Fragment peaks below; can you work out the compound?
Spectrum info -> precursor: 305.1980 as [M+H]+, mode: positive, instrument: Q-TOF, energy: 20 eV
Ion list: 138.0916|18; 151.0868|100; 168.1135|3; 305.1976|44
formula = C16H24N4O2
rdbe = 7
groups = amide; pyrazole
smiles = Cc1noc(C)c1C(C)CNC(=O)c1cc(C(C)C)n(C)n1
name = N-[2-(3,5-dimethyl-1,2-oxazol-4-yl)propyl]-1-methyl-5-(propan-2-yl)-1H-pyrazole-3-carboxamide
